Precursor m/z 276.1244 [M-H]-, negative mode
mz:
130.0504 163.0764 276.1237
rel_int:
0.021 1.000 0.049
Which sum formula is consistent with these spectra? C15H19NO4. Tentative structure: CC(Cc1ccccc1)C(=O)N1CCOCC1C(=O)O. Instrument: Bruker timsTOF Pro 2. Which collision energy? 20/40/60 eV combined. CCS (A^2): 233.3.
